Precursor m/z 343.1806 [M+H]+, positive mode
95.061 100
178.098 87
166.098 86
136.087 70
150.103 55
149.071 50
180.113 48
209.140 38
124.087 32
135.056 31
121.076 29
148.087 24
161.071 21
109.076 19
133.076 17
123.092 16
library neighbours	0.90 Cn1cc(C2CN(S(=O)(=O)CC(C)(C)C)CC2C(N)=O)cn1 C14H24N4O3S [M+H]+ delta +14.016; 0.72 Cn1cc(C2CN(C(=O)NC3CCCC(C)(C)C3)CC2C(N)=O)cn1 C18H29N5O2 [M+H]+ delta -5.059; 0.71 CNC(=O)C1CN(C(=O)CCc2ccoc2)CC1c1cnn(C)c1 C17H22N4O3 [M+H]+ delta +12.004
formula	C15H26N4O3S
precursor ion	C15H27N4O3S+
name	(3R,4S)-1-(2,2-dimethylpropanesulfonyl)-N-methyl-4-(1-methyl-1H-pyrazol-4-yl)pyrrolidine-3-carboxamide
smiles	CNC(=O)C1CN(S(=O)(=O)CC(C)(C)C)CC1c1cnn(C)c1
instrument	Bruker timsTOF Pro 2
collision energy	40 eV
ccs	187.8
